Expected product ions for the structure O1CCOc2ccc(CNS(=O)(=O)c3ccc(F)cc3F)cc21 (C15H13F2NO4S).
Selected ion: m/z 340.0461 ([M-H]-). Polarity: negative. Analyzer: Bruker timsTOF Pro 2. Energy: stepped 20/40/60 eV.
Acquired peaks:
strong (>30%): 158.9920 [C6H4FO2S-] 340.0464 [C15H12F2NO4S-]
medium (5-30%): 63.9638 [O2S-] 95.0303 [C6H4F-] 95.0333 107.0149 113.0209 [C6H3F2-] 320.0396 [C15H11FNO4S-]
weak (<5%): 107.0189 107.0209 134.0292 200.0504
CCS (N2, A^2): 174.5
